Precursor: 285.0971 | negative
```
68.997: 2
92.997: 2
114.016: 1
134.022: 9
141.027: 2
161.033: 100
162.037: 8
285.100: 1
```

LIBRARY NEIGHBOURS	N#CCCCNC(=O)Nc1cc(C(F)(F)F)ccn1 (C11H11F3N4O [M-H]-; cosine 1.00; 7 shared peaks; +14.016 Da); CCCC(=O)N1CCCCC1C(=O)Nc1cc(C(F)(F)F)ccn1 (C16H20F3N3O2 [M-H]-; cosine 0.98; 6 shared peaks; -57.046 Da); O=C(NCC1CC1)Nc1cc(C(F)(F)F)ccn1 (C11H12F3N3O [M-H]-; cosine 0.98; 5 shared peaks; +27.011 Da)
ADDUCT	[M-H]-
NEUTRAL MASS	286.1041
FORMULA	C12H13F3N4O
FRAGMENTS	161.033 C6H4F3N2-
SMILES	CC(C)(C#N)CNC(=O)Nc1cc(C(F)(F)F)ccn1
INSTRUMENT	Bruker timsTOF Pro 2
COLLISION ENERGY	20/40/60 eV combined
CCS	162.8
